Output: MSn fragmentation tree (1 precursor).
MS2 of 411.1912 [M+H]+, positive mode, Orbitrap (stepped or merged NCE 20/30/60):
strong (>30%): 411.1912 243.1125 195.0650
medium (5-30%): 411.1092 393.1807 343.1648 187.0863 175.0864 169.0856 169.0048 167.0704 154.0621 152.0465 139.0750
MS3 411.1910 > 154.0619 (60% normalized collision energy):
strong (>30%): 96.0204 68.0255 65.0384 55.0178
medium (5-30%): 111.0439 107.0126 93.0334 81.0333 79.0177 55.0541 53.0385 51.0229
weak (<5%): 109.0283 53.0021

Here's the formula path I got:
C23H27N2O5+ -(C15H17N2O2)-> C8H10O3+
1. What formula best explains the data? C23H26N2O5
2. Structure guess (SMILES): C(=O)(C1CC1)N1CCCc2ccc(NC(=O)c3cc(OC)c(OC)c(OC)c3)cc21
